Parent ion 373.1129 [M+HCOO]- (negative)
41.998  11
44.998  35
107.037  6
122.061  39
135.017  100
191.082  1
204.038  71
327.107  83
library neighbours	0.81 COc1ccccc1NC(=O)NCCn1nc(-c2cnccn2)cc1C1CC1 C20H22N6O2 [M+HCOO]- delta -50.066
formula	C14H15F3N4O2
diagnostic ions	41.998 = cyanate
smiles	COc1cccc(NC(=O)NCCn2ccc(C(F)(F)F)n2)c1
instrument	Orbitrap ID-X
collision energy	NCE 20
